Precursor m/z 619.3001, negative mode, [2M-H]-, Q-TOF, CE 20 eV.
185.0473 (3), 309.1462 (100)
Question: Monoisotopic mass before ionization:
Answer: 310.1542
Question: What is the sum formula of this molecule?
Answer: C16H18N6O
Question: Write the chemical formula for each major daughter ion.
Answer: 309.1462 C16H17N6O-
Question: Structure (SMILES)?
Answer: c1(-c2cccc(NC(=O)c3cnn(C(C)(C)C)c3)c2)nnc[nH]1
